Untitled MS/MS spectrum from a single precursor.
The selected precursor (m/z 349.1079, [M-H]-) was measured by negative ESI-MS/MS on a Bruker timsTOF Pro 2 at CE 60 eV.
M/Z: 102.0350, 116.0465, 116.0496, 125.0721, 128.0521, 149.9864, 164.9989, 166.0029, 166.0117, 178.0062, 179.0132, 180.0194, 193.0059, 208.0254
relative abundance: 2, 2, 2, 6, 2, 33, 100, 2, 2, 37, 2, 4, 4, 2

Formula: C16H19ClN4O3
Smiles: COc1cc(-c2cn(CC(=O)NC3CCOCC3)nn2)ccc1Cl
